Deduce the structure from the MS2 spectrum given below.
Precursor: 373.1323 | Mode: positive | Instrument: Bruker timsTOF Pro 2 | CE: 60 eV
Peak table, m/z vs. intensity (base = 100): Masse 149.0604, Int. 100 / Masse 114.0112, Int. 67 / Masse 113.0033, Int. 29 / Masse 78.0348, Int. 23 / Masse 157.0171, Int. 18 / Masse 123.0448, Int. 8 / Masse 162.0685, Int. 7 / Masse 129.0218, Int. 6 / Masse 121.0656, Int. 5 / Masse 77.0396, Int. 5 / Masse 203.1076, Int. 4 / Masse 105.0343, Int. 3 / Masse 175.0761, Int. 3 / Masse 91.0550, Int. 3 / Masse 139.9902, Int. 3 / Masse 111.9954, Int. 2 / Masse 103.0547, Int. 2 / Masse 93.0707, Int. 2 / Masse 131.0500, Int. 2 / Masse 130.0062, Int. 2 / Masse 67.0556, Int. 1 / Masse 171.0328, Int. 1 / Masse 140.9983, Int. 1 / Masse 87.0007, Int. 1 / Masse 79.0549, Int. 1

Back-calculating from [M+H]+, 373.1323 - 1.0073 yields a neutral mass of 372.1250 Da.
Mass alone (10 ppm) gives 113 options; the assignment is C20H21ClN2O3, error +2.6 ppm, RDBE 11.
Identify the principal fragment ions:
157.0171 C6H6ClN2O+, loss of C14H16O2
149.0604 C9H9O2+, loss of C11H13ClN2O
129.0218 C5H6ClN2+, loss of C15H16O3
123.0448 C7H7O2+, loss of C13H15ClN2O
121.0656 C8H9O+, loss of C12H13ClN2O2
114.0112 C5H5ClN+, loss of C15H17NO3
78.0348 C5H4N+, loss of C15H18ClNO3
Proposed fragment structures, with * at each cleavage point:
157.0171 *NC(=O)c1ccncc1Cl
114.0112 *c1ccncc1Cl
78.0348 *c1ccncc1*
The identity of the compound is c12cc(C3(CNC(=O)c4ccncc4Cl)CCCC3)ccc1OCCO2, formula C20H21ClN2O3.
